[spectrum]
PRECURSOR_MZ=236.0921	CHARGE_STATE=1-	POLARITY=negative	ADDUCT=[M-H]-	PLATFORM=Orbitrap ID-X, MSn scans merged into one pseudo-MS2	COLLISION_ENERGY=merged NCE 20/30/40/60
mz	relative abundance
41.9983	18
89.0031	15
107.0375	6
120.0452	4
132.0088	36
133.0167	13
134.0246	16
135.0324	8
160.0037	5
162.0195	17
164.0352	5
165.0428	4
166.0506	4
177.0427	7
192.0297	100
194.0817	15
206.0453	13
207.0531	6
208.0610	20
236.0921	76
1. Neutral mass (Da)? 237.1001
2. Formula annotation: C12H15NO4
3. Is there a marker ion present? 41.9983 = cyanate
4. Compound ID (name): Ethopabate
5. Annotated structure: CCOc1cc(NC(C)=O)ccc1C(=O)OC
